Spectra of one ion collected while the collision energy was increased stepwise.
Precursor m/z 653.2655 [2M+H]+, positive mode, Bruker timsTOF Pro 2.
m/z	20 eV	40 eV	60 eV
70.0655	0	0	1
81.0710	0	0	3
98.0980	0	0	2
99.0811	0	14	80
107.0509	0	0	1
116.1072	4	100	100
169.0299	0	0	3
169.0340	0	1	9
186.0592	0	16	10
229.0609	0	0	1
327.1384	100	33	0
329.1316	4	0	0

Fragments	186.0592 C8H12NO2S+; 116.1072 C6H14NO+; 99.0811 C6H11O+
Formula	C15H22N2O4S
Smiles	CC(NC(=O)NCc1ccc(S(C)(=O)=O)cc1)C1CCCO1
Name	1-[(4-methanesulfonylphenyl)methyl]-3-[1-(oxolan-2-yl)ethyl]urea
